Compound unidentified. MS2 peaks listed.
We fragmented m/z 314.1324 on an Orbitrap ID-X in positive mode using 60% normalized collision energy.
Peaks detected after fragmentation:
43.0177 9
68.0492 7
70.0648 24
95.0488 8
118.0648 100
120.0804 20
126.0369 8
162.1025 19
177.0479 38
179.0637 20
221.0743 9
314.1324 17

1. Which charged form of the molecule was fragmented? [M+H]+
2. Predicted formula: C17H19N3OS
3. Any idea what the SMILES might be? CC(=O)c1c(N2CCCC2)nc(=S)n(-c2ccccc2)c1C
